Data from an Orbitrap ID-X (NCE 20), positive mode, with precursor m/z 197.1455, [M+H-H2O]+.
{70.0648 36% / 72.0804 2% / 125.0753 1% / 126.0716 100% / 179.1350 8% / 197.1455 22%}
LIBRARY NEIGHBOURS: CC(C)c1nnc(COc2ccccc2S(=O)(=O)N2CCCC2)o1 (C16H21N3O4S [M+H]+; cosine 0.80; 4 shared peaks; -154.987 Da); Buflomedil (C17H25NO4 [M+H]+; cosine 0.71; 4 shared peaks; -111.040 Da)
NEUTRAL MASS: 214.1489
FORMULA: C9H19BN2O3
FRAGMENTS: 179.1350 C9H16BN2O+; 126.0716 C5H9BNO2+; 70.0648 C4H8N+
NEUTRAL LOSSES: H2O (water) to 179.1350
SMILES: CC(C)C(N)C(=O)N1CCCC1B(O)O
NAME: Talabostat
